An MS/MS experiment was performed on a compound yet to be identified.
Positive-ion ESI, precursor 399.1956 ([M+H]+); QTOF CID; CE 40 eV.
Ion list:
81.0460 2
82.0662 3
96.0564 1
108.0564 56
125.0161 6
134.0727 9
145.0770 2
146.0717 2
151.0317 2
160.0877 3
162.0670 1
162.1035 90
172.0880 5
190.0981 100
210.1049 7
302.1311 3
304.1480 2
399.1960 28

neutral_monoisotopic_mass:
398.1873
Best-matching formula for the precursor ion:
C22H28ClN4O+
MS2 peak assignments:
302.1311 C18H21ClNO+, 210.1049 C12H17ClN+, 190.0981 C10H12N3O+, 160.0877 C9H10N3+, 125.0161 C7H6Cl+, 108.0564 C5H6N3+
m/z 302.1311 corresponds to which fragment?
C18H21ClNO+
Name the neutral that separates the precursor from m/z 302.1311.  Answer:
C4H7N3
Peaks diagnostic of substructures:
125.0161 = chlorobenzyl
Deduce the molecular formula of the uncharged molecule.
C22H27ClN4O
Compute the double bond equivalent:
11
Which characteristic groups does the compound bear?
amide; benzene ring; piperidine; aryl chloride
Annotated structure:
O=C(C1CCN(c2cnccn2)CC1)N1CCCCCC1c1ccc(Cl)cc1
